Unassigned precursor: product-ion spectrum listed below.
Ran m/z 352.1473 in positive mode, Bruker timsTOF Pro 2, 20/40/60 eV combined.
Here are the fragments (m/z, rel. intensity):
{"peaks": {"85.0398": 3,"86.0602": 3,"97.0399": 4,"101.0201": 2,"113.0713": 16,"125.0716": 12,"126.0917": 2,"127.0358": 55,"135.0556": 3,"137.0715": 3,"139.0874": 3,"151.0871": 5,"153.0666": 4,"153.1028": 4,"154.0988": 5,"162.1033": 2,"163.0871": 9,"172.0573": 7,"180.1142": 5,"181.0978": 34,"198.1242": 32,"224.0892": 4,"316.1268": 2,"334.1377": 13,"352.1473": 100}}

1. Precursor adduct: [M+H]+
2. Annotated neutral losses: H2O (water) to 334.1377
3. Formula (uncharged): C17H19F2N3O3
4. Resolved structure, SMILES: CCn1cc(OC2COCC2NC(=O)Cc2cccc(F)c2F)cn1
5. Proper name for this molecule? 2-(2,3-difluorophenyl)-N-[(3S,4S)-4-[(1-ethyl-1H-pyrazol-4-yl)oxy]oxolan-3-yl]acetamide
